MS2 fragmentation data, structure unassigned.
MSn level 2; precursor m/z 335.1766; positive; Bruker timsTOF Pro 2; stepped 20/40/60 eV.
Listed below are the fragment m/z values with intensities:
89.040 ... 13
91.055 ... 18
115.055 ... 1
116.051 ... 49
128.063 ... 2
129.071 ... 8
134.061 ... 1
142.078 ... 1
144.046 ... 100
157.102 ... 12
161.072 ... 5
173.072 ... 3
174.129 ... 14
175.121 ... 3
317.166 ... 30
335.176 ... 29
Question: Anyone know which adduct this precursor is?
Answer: [M+H]+
Question: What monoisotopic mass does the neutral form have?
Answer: 334.1681
Question: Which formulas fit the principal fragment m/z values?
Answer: 317.166 C21H21N2O+, 174.129 C12H16N+, 157.102 C12H13+, 144.046 C9H6NO+, 129.071 C10H9+, 116.051 C8H6N+, 91.055 C7H7+, 89.040 C7H5+
Question: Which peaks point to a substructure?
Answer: 91.055 = benzyl/tropylium
Question: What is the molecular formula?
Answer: C21H22N2O2
Question: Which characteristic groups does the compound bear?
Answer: amide; alcohol; nitrile; benzene ring; pyrrolidine
Question: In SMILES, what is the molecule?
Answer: N#CCc1cccc(C(=O)N2CCCC2(CO)Cc2ccccc2)c1
